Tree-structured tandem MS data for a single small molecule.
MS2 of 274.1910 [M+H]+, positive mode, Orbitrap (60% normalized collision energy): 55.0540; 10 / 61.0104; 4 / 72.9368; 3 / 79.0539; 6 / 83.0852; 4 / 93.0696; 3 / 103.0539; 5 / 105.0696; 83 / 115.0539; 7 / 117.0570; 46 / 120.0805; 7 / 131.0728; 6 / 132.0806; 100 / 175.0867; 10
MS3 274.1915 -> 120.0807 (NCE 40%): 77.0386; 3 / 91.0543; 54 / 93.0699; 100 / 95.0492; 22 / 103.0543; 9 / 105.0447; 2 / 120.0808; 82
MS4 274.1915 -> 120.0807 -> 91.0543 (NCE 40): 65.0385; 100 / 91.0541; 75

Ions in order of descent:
C16H24N3O+ -(C8H14N2O)-> C8H10N+ -(CH3N)-> C7H7+
Formula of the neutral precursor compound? C16H23N3O
What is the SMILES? c12cc(CNC(=O)NC3CCCCC3)ccc1CNC2
Library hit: 1-cyclohexyl-3-[(2,3-dihydro-1H-isoindol-5-yl)methyl]urea
